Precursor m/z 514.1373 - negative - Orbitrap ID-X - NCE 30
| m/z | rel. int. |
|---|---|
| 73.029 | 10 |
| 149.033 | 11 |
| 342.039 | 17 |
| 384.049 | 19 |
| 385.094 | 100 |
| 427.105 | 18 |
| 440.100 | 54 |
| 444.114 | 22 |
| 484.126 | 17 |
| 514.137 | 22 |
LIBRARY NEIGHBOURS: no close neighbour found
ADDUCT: [M-H]-
NEUTRAL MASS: 515.1450
CANDIDATE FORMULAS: C16H25ClF3N9O3S (+0.8 ppm), C21H24F3N5O5S (-0.9 ppm), C18H25F4N5O6S (-3.1 ppm); 222 CHNOPSFCl formulas within 5 ppm
FORMULA: C21H24F3N5O5S
PRECURSOR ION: C21H23F3N5O5S-
FRAGMENTS: 484.126 C20H21F3N5O4S-; 444.114 C20H19FN5O4S-; 427.105 C18H18F3N4O3S-; 149.033 C5H4F3N2-; 73.029 C3H5O2-
NEUTRAL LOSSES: CH2O (formaldehyde) to 484.126
GROUPS: amide; alcohol; thiophene; pyrazole; pyrimidine; trifluoromethyl
SMILES: Cc1[nH]nc(C(F)(F)F)c1Cc1sc2c(c1C(=O)N1CC(C)(O)CO1)c(=O)n(C)c(=O)n2C(C)C
